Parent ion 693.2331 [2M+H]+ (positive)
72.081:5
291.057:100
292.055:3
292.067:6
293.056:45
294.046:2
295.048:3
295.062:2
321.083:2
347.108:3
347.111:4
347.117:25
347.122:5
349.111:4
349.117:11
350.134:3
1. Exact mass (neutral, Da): 346.1118
2. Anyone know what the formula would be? C15H23ClN2O3S
3. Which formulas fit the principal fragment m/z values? 72.081 C4H10N+
4. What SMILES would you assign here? CCN(CC)S(=O)(=O)c1cc(C(=O)NC(C)(C)C)ccc1Cl
5. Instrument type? Bruker timsTOF Pro 2
6. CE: 40 eV
